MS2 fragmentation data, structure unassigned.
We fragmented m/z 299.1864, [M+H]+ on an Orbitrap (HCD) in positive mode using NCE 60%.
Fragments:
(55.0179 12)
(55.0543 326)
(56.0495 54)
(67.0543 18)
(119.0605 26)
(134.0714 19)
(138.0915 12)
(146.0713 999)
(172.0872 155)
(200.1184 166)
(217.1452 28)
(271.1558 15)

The [M+H]+ assignment implies a neutral mass of 299.1864 - 1.0073 = 298.1791 Da.
Only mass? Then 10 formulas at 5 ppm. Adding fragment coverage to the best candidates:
C17H22N4O -0.8 ppm, 100%
C9H26N6O3S +1.4 ppm, 31%
C12H22F4N4 +3.6 ppm, 22%
C10H19FN10 +4.4 ppm, 89%
C14H23FN4O2 -4.6 ppm, 26%
C10H19FN10 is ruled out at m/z 271.1558, a fragment that C17H22N4O explains as C15H19N4O+.
Fragment-based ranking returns C17H22N4O; error = -0.8 ppm, RDBE = 9.
Consistent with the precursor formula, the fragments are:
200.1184 C12H14N3+, loss of C5H9NO
172.0872 C10H10N3+, loss of C7H13NO
146.0713 C8H8N3+, loss of C9H15NO
56.0495 C3H6N+, loss of C14H17N3O
55.0543 C4H7+, loss of C13H16N4O
Annotated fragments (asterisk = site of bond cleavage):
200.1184 *C1CCN(c2nc3ccccc3[nH]2)CC1
55.0543 *C1CCC1
The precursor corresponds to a C17H22N4O species with structure O=C(NC1CCN(c2nc3ccccc3[nH]2)CC1)C1CCC1.
